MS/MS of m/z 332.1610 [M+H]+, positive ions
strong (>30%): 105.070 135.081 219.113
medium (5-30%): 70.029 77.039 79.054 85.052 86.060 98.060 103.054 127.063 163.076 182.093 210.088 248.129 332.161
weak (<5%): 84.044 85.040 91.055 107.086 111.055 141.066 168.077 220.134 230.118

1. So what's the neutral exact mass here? 331.1532
2. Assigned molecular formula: C17H21N3O4
3. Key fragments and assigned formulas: 248.129 C14H18NO3+; 135.081 C9H11O+; 127.063 C6H9NO2+; 105.070 C8H9+; 79.054 C6H7+
4. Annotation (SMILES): Cc1nnc(C2COCCN2C(=O)COc2c(C)cccc2C)o1
5. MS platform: Bruker timsTOF Pro 2
6. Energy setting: 20/40/60 eV combined
7. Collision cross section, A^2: 176.2
